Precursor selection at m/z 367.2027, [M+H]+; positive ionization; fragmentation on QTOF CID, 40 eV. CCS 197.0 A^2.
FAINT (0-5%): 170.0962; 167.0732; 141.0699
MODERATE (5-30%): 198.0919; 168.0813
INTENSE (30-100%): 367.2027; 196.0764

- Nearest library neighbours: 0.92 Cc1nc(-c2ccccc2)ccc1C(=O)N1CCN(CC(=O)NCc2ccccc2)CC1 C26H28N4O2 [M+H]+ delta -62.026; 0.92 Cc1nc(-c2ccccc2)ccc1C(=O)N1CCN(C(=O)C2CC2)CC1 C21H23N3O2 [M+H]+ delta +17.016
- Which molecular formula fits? C22H26N2O3
- Identify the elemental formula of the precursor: C22H27N2O3+
- MS2 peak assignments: 198.0919 C13H12NO+, 196.0764 C13H10NO+, 168.0813 C12H10N+
- Molecular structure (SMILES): Cc1nc(-c2ccccc2)ccc1C(=O)N1CC(C)OC2(CCOCC2)C1
- Can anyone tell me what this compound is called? 2-methyl-4-(2-methyl-6-phenylpyridine-3-carbonyl)-1,9-dioxa-4-azaspiro[5.5]undecane
